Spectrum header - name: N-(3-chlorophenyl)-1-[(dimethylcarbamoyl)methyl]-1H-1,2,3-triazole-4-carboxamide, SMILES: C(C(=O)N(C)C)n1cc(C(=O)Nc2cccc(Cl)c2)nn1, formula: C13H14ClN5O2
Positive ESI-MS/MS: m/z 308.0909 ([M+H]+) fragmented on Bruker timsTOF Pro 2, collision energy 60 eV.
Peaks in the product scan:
171.0554 ... 1.00 / 164.0255 ... 0.12 / 162.0110 ... 0.19 / 143.0607 ... 0.19 / 138.0126 ... 0.08 (C7H5ClN+) / 128.0511 ... 0.18 / 127.0428 ... 0.10 / 117.0584 ... 0.42 / 116.0505 ... 0.30 / 111.0005 ... 0.15 (C6H4Cl+) / 86.0607 ... 0.35 (C4H8NO+) / 82.0309 ... 0.09
Ion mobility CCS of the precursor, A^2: 169.8
